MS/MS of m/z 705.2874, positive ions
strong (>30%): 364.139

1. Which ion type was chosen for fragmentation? [2M+Na]+
2. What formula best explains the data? C17H19N5O3
3. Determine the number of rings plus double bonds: 11
4. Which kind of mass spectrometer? Bruker timsTOF Pro 2
5. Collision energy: 40 eV
6. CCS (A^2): 251.8
